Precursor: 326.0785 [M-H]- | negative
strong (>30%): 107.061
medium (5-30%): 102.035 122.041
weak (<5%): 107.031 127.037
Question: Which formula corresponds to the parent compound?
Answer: C14H15F2N3O2S
Question: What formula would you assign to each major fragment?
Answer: 107.061 C6H7N2-; 102.035 C7H4N-
Question: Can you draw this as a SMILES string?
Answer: n1ccnc(CCNS(=O)(=O)c2ccc(C(F)F)cc2)c1C
Question: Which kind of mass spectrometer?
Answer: Bruker timsTOF Pro 2
Question: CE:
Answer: 60 eV
Question: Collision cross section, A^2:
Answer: 170.7
